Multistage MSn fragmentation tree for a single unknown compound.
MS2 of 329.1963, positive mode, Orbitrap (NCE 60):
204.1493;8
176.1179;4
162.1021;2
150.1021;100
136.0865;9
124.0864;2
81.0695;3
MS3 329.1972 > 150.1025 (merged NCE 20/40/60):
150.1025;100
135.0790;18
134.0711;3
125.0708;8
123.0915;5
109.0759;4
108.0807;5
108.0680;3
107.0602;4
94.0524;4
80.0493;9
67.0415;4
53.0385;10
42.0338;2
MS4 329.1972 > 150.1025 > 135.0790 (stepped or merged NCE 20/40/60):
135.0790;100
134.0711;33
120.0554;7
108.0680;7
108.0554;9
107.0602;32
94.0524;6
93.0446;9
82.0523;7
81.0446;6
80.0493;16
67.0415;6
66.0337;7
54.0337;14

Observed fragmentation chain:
C18H25N4O2+ -(C10H13NO2)-> C8H12N3+ -(CH3)-> C7H9N3+
Fragmented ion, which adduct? [M+H]+. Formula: C18H24N4O2. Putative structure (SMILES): n1cc(CC)cnc1N1CCCC(COc2cccc(OC)n2)C1.
